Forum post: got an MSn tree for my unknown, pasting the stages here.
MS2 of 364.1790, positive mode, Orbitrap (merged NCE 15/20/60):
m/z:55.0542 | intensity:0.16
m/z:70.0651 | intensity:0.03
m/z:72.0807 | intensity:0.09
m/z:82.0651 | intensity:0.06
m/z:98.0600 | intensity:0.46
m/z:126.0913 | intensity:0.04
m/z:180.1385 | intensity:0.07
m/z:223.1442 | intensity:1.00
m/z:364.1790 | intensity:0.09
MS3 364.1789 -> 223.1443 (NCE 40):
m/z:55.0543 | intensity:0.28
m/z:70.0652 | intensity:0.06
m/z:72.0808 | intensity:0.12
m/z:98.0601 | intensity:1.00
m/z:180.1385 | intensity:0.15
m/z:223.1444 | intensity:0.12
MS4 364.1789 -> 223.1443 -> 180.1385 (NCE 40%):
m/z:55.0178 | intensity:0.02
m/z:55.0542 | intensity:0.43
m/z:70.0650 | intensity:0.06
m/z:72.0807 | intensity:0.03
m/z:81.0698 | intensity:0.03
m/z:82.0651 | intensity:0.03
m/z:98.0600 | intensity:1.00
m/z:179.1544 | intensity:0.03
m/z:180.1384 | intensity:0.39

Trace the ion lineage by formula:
C19H27ClN3O2+ -(C7H8ClN)-> C12H19N2O2+ -(CHNO)-> C11H18NO+
1. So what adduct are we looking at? [M+H]+
2. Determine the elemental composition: C19H26ClN3O2
3. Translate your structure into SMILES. C(C(=O)N1CCCC1)C1CCN(C(=O)Nc2cc(Cl)ccc2C)CC1
4. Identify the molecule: N-(5-CHLORO-2-METHYLPHENYL)-4-[2-OXO-2-(PYRROLIDIN-1-YL)ETHYL]PIPERIDINE-1-CARBOXAMIDE
